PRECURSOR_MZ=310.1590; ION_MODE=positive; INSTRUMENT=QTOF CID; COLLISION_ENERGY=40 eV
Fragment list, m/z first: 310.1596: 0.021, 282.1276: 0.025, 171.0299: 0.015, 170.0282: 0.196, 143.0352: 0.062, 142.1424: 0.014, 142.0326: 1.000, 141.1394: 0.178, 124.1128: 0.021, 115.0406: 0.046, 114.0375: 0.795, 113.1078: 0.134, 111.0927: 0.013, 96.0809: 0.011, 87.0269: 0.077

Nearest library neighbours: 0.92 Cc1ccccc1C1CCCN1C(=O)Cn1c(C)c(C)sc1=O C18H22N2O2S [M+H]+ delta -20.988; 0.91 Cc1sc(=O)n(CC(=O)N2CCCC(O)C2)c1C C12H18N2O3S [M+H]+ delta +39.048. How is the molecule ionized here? [M+H]+. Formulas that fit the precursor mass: C15H23N3O2S (+2.0 ppm), C12H21F6NO (-3.3 ppm), C12H22ClF2N5 (-4.7 ppm); 27 CHNOPSFCl formulas within 10 ppm. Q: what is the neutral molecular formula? C15H23N3O2S. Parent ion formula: C15H24N3O2S+. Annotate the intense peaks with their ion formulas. 170.0282 C7H8NO2S+, 142.0326 C6H8NOS+, 141.1394 C8H17N2+, 114.0375 C5H8NS+, 113.1078 C6H13N2+. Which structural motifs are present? amide, tertiary amine, pyrrolidine, thiazole. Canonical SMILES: Cc1sc(=O)n(CC(=O)N2CCC(N3CCCC3)C2)c1C. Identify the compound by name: 3-(2-{[1,3'-bipyrrolidin]-1'-yl}-2-oxoethyl)-4,5-dimethyl-2,3-dihydro-1,3-thiazol-2-one.
